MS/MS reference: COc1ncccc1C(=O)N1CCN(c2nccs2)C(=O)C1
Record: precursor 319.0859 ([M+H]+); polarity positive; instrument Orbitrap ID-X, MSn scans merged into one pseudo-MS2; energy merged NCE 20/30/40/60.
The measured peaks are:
319.086 274 C14H15N4O3S+
291.091 52 C13H15N4O2S+
180.984 58
179.081 189 C9H11N2O2+
170.075 79
154.050 267
141.048 70 C6H9N2S+
136.039 999 C7H6NO2+
135.055 133 C7H7N2O+
127.032 37 C5H7N2S+
124.039 35 C6H6NO2+
108.044 76 C6H6NO+
96.044 337 C5H6NO+
80.049 178 C5H6N+
78.034 503 C5H4N+
65.026 70 C4H3N+
58.995 36
53.038 144
51.023 338
